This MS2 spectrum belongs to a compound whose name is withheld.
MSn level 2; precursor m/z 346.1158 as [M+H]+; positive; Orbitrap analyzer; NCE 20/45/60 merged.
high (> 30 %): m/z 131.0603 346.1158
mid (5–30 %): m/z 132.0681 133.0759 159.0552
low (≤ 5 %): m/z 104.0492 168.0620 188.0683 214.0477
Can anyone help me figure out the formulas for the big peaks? 159.0552 C9H7N2O+, 133.0759 C8H9N2+, 132.0681 C8H8N2+, 131.0603 C8H7N2+. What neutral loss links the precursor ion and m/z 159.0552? C9H8F3N. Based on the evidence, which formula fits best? C18H14F3N3O. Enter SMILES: O=C(Cc1c[nH]c2ncccc12)N1CCc2c1cccc2C(F)(F)F.
